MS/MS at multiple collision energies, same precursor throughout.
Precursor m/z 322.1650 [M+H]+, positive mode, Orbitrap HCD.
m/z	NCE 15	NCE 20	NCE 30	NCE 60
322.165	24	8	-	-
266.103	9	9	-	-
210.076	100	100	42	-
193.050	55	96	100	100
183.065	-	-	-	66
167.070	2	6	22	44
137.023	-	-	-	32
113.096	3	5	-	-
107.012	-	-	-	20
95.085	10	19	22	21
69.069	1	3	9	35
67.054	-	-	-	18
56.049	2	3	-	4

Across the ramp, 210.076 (C10H12NO4+) is the base peak at the low end and 193.050 (C10H9O4+) at the high end.
Q: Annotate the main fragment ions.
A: 210.076 C10H12NO4+; 193.050 C10H9O4+; 167.070 C9H11O3+; 137.023 C7H5O3+; 107.012 C6H3O2+; 95.085 C7H11+; 69.069 C5H9+; 67.054 C5H7+
Q: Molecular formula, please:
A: C17H23NO5
Q: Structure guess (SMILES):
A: COc1cc(C(=O)NC2CCOC(C)(C)C2)cc2c1OCCO2
